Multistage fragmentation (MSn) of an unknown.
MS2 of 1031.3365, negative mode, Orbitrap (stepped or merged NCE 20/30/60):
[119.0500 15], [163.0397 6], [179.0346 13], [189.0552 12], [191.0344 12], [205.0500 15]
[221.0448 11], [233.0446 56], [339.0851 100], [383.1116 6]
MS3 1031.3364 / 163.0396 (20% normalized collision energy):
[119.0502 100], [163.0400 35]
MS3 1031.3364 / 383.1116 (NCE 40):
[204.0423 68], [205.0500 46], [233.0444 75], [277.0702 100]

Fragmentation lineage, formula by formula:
C49H59O24-, minus C40H52O21 gives C9H7O3-
C49H59O24-, minus C28H40O17 gives C21H19O7-
Question: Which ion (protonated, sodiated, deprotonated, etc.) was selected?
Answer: [M-H]-
Question: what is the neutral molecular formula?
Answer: C49H60O24
Question: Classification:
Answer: Organooxygen compounds / Carbohydrates and carbohydrate conjugates
Question: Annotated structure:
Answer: CC(=O)OC1C(C)OC(OC2C(C)OC(OC3C(C)OC(c4c(O)cc(OC5OC(CO)C(O)C5O)c(C(=O)CCc5ccc(O)cc5)c4O)C(O)C3O)C(O)C2OC(=O)C=Cc2ccc(O)cc2)C(O)C1O
